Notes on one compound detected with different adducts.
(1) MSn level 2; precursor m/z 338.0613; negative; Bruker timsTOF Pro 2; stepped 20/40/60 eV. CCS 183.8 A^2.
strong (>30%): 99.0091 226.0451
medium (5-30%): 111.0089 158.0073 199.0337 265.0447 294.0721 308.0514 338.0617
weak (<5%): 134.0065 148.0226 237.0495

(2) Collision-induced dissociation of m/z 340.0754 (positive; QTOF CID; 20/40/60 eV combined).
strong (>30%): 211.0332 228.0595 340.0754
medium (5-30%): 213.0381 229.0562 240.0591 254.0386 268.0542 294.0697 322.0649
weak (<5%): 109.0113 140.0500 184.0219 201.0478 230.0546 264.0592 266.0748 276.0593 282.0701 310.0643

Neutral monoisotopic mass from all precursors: 339.0686 from 338.0613 as [M-H]-; 339.0681 from 340.0754 as [M+H]+.
Question: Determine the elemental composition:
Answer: C17H13N3O3S
Question: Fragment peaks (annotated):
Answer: from the [M+H]+ precursor, 294.0697 C16H12N3OS+; 254.0386 C13H8N3OS+; 240.0591 C13H10N3S+; 228.0595 C12H10N3S+; 211.0332 C12H7N2S+
Question: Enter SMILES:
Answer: O=C1CC(C(=O)Nc2ccc(-c3nc4ccccc4s3)cn2)CO1
